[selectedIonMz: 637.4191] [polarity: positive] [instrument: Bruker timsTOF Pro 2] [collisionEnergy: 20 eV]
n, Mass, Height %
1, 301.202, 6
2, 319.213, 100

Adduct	[2M+H]+
Formula	C17H26N4O2
Smiles	C(=O)(c1cc(C)nc(NC)n1)N1CCCC1C1CCCCC1O
Name	2-{1-[6-methyl-2-(methylamino)pyrimidine-4-carbonyl]pyrrolidin-2-yl}cyclohexan-1-ol
